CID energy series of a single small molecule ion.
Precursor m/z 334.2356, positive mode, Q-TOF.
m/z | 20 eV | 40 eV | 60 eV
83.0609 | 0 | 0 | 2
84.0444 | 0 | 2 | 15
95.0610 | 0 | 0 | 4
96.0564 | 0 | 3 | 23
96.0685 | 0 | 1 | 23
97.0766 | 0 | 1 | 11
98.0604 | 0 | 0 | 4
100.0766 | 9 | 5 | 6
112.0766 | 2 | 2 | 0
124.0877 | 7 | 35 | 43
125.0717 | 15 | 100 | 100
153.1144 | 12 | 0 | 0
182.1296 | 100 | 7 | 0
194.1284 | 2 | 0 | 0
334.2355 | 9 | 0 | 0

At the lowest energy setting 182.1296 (C9H16N3O+) is the base peak; at the highest, 125.0717 (C6H9N2O+) is.
{"adduct": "[M+H]+", "formula": "C16H27N7O", "smiles": "n1c(C)c(CNCC2OCCN(C)C2c2cncn2C)nn1CC"}
